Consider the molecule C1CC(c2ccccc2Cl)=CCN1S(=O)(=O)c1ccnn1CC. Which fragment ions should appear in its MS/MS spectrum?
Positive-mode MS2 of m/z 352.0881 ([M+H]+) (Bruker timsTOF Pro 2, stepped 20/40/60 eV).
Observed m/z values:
strong (>30%): 130.991 [C3H3N2O2S+] 160.018 188.049 352.089 [C16H19ClN3O2S+]
medium (5-30%): 141.071 [C11H9+] 142.078 [C11H10+] 177.047 [C11H10Cl+]
weak (<5%): 68.037 [C3H4N2+] 83.025 97.077 [C5H9N2+] 125.016 [C7H6Cl+] 149.002 192.058 [C11H11ClN+]
Collision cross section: 178.3
